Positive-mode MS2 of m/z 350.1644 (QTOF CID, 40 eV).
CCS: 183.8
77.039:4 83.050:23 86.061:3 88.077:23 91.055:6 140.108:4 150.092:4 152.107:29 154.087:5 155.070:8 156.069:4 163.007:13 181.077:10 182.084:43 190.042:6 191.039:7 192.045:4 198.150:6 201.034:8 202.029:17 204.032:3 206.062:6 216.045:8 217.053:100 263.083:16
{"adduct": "[M+H]+", "candidate_formulas": "C16H29ClNO3P (-0.7 ppm), C18H24ClN3O2 (+4.1 ppm), C19H19N5O2 (+9.3 ppm); 51 CHNOPSFCl formulas within 10 ppm", "formula": "C18H24ClN3O2", "smiles": "CCOC1CC(CNc2cc(Cl)ccc2C#N)(N2CCOCC2)C1"}
